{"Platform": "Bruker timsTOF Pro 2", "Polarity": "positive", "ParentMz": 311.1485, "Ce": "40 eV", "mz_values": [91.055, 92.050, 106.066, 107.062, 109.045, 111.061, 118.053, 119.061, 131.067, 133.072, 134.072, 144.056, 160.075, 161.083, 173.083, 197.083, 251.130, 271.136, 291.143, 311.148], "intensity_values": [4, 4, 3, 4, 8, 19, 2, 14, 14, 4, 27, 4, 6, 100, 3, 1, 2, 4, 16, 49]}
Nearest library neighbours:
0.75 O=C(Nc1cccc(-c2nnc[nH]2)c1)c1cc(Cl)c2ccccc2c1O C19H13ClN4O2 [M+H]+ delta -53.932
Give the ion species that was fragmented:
[M+H]+
So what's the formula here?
C15H17F3N4
Product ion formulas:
291.143 C15H17F2N4+; 161.083 C8H9N4+; 160.075 C8H8N4+; 144.056 C8H6N3+; 131.067 C7H9F2+; 111.061 C7H8F+; 109.045 C7H6F+; 92.050 C6H6N+
Present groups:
aniline nitrogen; benzene ring; trifluoromethyl
Translate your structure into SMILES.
FC(F)(F)C1CCCC(Nc2cccc(-c3nnc[nH]3)c2)C1
